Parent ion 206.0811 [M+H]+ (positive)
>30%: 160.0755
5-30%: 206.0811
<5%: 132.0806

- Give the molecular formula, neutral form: C11H11NO3
- What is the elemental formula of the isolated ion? C11H12NO3+
- Label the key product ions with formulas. 160.0755 C10H10NO+
- Inferred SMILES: CN1C(=O)CC(C(=O)O)c2ccccc21
- Which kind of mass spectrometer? Orbitrap ID-X
- CE: NCE 20%
